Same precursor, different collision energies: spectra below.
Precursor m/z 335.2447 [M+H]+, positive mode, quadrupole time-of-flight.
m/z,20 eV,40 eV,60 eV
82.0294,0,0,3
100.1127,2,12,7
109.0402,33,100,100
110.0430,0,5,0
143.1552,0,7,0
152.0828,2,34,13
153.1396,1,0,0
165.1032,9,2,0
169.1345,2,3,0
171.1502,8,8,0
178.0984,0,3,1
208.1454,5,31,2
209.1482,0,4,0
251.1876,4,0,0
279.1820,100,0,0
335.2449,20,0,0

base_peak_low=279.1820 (C14H23N4O2+); base_peak_high=109.0402 (C5H5N2O+)
1. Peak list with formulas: 279.1820 C14H23N4O2+, 208.1454 C11H18N3O+, 152.0828 C7H10N3O+, 109.0402 C5H5N2O+, 100.1127 C6H14N+
2. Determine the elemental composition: C18H30N4O2
3. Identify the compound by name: 4-(1-tert-butyl-3-methyl-1H-pyrazole-4-carbonyl)-3-methyl-1-(2-methylpropyl)piperazin-2-one
4. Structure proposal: Cc1nn(C(C)(C)C)cc1C(=O)N1CCN(CC(C)C)C(=O)C1C
